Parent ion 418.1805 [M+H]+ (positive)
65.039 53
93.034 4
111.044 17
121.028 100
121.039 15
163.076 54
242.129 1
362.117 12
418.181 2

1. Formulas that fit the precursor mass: C23H29Cl2N3 (-1.5 ppm), C21H27N3O4S (+2.4 ppm), C13H23N9O7 (+2.8 ppm), C16H34Cl2N3O3P (+4.2 ppm), C15H28N7O3PS (+4.9 ppm); 66 CHNOPSFCl formulas within 5 ppm
2. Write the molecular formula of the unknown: C21H27N3O4S
3. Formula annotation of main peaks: 362.117 C17H20N3O4S+; 163.076 C10H11O2+; 121.028 C7H5O2+; 111.044 C6H7O2+; 65.039 C5H5+
4. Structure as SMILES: CC(C)Oc1ccc(C(=O)Nc2nc3c(s2)CN(C(=O)OC(C)(C)C)CC3)cc1
5. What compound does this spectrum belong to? autogramin-2
6. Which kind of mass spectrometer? Orbitrap ID-X, MSn scans merged into one pseudo-MS2
7. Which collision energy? NCE 20/30/40/60 merged
